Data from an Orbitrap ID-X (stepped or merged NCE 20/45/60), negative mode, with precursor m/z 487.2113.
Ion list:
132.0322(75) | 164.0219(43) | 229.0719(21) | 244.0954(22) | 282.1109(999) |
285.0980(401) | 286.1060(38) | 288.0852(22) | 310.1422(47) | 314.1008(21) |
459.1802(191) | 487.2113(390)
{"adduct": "[M-H]-", "neutral_mass": "488.2206", "formula": "C23H32N6O4S", "rdbe": "11", "smiles": "CCCc1nc(C)c2c(=O)nc(-c3cc(S(=O)(=O)N4CCN(CC)CC4)ccc3OCC)[nH]n12"}
